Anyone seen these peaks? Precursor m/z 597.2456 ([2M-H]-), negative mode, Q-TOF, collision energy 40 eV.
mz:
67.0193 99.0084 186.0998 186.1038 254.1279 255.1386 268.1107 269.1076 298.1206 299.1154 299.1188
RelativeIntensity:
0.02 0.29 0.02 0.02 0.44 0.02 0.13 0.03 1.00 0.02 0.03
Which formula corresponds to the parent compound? C16H17N3O3. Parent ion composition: C32H33N6O6-. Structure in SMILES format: Cc1cc(C)n(-c2cccc(N3CC(C(=O)O)CC3=O)c2)n1. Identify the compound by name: 1-[3-(3,5-dimethyl-1H-pyrazol-1-yl)phenyl]-5-oxopyrrolidine-3-carboxylic acid.
